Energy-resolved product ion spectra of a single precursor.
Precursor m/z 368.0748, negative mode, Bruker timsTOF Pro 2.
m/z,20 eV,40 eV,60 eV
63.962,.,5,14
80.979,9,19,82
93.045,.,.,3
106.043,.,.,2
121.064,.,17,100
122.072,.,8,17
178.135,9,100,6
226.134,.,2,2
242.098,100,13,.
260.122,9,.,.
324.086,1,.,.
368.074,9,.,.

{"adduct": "[M-H]-", "formula": "C15H19N3O4S2", "smiles": "CC(C)Cn1ncc(NS(=O)(=O)c2cc(C(=O)O)cs2)c1C1CC1"}
